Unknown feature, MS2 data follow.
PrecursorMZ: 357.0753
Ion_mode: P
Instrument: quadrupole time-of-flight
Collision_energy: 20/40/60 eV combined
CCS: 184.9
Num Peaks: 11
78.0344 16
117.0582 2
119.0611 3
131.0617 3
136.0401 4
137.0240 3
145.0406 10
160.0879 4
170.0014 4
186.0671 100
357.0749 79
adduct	[M+H]+
formula	C17H13ClN4O3
smiles	Cc1c(C(=O)Nc2cc3c(cc2Cl)OCO3)cnn1-c1ccccn1
